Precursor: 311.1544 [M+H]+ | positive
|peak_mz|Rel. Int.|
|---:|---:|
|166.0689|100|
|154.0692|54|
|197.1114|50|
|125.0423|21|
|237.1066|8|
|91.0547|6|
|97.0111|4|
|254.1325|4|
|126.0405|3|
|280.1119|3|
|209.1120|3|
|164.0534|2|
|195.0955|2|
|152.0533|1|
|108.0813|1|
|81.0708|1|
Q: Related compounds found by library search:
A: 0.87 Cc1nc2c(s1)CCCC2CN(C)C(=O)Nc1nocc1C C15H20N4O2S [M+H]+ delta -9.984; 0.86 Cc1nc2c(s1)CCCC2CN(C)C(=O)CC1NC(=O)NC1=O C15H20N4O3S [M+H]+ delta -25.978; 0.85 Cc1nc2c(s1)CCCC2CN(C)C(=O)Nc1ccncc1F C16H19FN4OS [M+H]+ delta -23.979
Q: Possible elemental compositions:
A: C15H28Cl2O2 (+1.6 ppm), C14H22N4O2S (+2.5 ppm), C18H24ClFO (-9.2 ppm); 29 CHNOPSFCl formulas within 10 ppm
Q: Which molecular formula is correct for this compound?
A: C14H22N4O2S
Q: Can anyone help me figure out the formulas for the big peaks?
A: 237.1066 C12H17N2OS+, 197.1114 C10H17N2S+, 166.0689 C9H12NS+, 154.0692 C8H12NS+, 125.0423 C7H9S+
Q: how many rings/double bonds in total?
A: 6
Q: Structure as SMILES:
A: CNC(=O)NCC(=O)N(C)CC1CCCc2sc(C)nc21
Q: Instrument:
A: Bruker timsTOF Pro 2
Q: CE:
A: 40 eV
Q: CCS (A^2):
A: 165.4
